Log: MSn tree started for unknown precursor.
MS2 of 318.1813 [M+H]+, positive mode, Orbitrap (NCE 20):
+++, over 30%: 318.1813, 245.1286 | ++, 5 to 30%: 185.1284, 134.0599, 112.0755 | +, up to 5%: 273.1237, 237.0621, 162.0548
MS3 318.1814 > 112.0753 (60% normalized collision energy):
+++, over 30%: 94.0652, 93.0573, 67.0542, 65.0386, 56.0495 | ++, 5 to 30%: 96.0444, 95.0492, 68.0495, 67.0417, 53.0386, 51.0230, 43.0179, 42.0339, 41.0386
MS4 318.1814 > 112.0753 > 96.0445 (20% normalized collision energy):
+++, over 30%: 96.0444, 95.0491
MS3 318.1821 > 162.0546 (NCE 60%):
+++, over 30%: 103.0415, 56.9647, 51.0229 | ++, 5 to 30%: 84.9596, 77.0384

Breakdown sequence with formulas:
C17H24N3O3+ -(C11H14N2O2)-> C6H10NO+ -(CH4)-> C5H6NO+
C17H24N3O3+ -(C8H16N2O)-> C9H8NO2+
FORMULA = C17H23N3O3
NAME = (3aS,6aS)-N,N-dimethyl-4-[3-(pyridin-3-yl)propanoyl]-hexahydro-2H-furo[3,2-b]pyrrole-5-carboxamide
SMILES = CN(C)C(=O)C1CC2OCCC2N1C(=O)CCc1cccnc1
